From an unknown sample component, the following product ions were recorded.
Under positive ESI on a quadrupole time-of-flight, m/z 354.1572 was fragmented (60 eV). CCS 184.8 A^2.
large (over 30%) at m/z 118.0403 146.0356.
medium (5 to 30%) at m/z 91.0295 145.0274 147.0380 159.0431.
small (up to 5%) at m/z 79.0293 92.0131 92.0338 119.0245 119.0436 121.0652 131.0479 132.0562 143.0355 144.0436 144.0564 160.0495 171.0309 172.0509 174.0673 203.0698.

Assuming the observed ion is [M+H]+, M is 354.1572 - 1.0073 = 353.1499 Da.
Within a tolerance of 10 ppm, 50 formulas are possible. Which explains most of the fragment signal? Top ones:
C15H20FN5O4 0.0 ppm, 100%
C16H24N3O4P -1.5 ppm, 100%
C18H19N5O3 +3.2 ppm, 100%
C12H20N9O2P +6.1 ppm, 100%
Candidate C18H19N5O3 preferred (+3.2 ppm, RDBE 12); candidates such as C15H20FN5O4 achieve the same coverage only with more heteroatom kinds.
Working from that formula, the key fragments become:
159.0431 C10H7O2+, loss of C8H13N5O
146.0356 C7H4N3O+, loss of C11H16N2O2
118.0403 C6H4N3+, loss of C12H16N2O3
Spectrum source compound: Cc1cccc(OCC(C)NC(=O)c2ccnc3c(C(N)=O)cnn23)c1, C18H19N5O3.
